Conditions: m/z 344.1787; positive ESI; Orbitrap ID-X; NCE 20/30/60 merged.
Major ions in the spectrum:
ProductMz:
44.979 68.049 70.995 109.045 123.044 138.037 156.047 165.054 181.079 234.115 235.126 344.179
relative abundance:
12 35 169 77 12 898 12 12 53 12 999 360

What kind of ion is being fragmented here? [M+H]+
State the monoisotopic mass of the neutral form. 343.1718
Molecular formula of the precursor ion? C19H26N3OS+
What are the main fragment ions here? 235.126 C13H19N2S+, 181.079 C9H13N2S+, 138.037 C7H8NS+
Identify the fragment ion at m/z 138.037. C7H8NS+
For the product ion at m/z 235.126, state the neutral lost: C6H7NO
What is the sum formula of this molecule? C19H25N3OS
Rings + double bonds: 9
Substructure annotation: tertiary amine, pyridine, piperidine, thiazole
Propose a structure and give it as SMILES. c1sc(C2CC2)nc1CN1CCCC(COc2cccc(C)n2)C1
